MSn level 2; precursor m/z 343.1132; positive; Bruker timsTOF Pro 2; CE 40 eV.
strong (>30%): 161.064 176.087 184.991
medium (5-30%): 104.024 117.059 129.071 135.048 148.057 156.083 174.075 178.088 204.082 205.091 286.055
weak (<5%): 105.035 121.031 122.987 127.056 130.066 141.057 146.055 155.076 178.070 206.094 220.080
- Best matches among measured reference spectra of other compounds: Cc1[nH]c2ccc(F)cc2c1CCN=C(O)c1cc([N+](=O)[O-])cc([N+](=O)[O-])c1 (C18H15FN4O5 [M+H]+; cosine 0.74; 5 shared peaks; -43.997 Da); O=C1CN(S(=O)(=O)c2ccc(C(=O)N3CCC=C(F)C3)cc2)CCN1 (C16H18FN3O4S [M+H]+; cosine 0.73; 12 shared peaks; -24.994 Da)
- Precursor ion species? [M+H]+
- What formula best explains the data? C15H19FN2O4S
- Top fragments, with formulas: 176.087 C11H11FN+, 156.083 C8H14NS+, 148.057 C9H7FN+
- Which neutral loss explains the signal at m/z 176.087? C4H9NO4S
- Proposed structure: CN(CCO)S(=O)(=O)c1ccc(C(=O)N2CCC=C(F)C2)cc1
- Title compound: 4-(5-fluoro-1,2,3,6-tetrahydropyridine-1-carbonyl)-N-(2-hydroxyethyl)-N-methylbenzene-1-sulfonamide
